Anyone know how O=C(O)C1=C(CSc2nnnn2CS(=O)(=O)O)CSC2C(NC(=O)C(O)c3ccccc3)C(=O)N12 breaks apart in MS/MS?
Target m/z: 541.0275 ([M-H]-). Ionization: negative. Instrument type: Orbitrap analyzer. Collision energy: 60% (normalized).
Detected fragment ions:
57.975 | 33
69.009 | 87
72.986 | 554
73.970 | 109
74.007 | 30
79.957 | 362
80.965 | 999
101.039 | 28
102.997 | 89
132.971 | 134
135.982 | 108
194.965 | 53
